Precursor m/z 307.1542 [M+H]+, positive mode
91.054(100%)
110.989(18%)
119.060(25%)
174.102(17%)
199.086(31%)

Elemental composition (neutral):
C18H18N4O
Propose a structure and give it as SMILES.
c1(Nn2c(C(C)=O)nnc2-c2ccc(C)cc2)ccc(C)cc1
Instrument:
Orbitrap ID-X
Collision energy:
NCE 60
